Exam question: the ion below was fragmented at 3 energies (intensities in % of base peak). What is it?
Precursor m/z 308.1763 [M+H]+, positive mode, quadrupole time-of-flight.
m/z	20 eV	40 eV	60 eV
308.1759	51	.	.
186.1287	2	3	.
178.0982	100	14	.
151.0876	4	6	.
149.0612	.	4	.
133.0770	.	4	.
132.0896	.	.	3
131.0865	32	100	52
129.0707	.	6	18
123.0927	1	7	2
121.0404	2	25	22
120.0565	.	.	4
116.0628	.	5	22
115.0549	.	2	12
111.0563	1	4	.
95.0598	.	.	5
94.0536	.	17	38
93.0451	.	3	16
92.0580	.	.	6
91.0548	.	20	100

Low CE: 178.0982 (C9H12N3O+) most intense. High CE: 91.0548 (C7H7+) most intense.
{"fragments": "178.0982 C9H12N3O+, 131.0865 C10H11+, 129.0707 C10H9+, 121.0404 C6H5N2O+, 116.0628 C9H8+, 115.0549 C9H7+, 94.0536 C5H6N2+, 93.0451 C5H5N2+", "formula": "C19H21N3O", "smiles": "O=C(Cc1cncnc1)N(C1CC1)C1CCCc2ccccc21", "name": "N-cyclopropyl-2-(pyrimidin-5-yl)-N-(1,2,3,4-tetrahydronaphthalen-1-yl)acetamide"}
